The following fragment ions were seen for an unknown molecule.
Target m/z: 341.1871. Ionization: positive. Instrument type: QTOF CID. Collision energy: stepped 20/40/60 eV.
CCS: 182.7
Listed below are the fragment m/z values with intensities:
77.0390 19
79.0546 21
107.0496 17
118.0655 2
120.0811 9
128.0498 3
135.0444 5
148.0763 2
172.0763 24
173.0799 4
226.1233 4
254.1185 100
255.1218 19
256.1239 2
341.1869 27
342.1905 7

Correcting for [M+H]+, the parent compound comes out at 341.1871 - 1.0073 = 340.1798 Da.
Within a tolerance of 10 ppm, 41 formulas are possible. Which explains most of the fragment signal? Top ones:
C13H24N8OS +1.3 ppm, 84%
C20H24N2O3 +3.3 ppm, 87%
C14H25N6O2P +6.4 ppm, 87%
C13H21FN8O2 +7.9 ppm, 87%
Tie-break: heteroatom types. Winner C20H24N2O3 (+3.3 ppm, RDBE 10); runner-up C14H25N6O2P needs more element kinds.
The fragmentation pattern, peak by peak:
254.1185 C16H16NO2+, loss of morpholine (C4H9NO)
172.0763 C11H10NO+, loss of C9H15NO2
107.0496 C7H7O+, loss of C13H18N2O2
79.0546 C6H7+, loss of C14H18N2O3
77.0390 C6H5+, loss of C14H20N2O3; phenyl
For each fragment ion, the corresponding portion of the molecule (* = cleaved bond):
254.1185 *CCN(C(=O)C1CC1c1ccco1)c1ccccc1
172.0763 *CN(C(=O)C1CC1*)c1ccccc1
107.0496 *C1CC1c1ccco1
79.0546 *c1ccccc1
Conclusion: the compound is O=C(C1CC1c1ccco1)N(CCN1CCOCC1)c1ccccc1, formula C20H24N2O3.
